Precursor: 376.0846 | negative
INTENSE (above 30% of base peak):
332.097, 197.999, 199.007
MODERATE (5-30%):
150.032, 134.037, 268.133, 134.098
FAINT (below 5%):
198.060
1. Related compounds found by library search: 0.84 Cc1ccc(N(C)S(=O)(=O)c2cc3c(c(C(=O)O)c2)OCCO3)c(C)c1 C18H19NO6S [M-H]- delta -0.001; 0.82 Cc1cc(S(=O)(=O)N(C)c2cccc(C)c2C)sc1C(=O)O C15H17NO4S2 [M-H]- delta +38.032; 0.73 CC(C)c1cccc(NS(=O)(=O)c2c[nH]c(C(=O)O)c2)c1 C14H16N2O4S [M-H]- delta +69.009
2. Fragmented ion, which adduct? [M-H]-
3. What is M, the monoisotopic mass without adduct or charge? 377.0933
4. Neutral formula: C18H19NO6S
5. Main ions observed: 332.097 C17H18NO4S-; 199.007 C8H7O4S-; 150.032 C8H6O3-; 134.098 C9H12N-; 134.037 C8H6O2-
6. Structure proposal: Cc1cc(C)cc(N(C)S(=O)(=O)c2cc3c(c(C(=O)O)c2)OCCO3)c1
7. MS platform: Bruker timsTOF Pro 2
8. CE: 20 eV
9. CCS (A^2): 189.0
